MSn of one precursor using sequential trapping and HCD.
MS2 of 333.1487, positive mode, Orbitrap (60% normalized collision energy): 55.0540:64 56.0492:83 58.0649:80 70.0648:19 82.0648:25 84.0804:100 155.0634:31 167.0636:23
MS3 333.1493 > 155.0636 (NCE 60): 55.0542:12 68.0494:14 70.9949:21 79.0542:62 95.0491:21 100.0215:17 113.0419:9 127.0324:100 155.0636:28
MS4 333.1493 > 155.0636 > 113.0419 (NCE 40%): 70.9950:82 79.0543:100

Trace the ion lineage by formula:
C15H21N6OS+ -(C8H10N4O)-> C7H11N2S+ -(CH2N2)-> C6H9S+
Adduct: [M+H]+
Formula: C15H20N6OS
Smiles: O=C(Nc1nc2c(s1)CCCC2)c1cn(C2CCNCC2)nn1
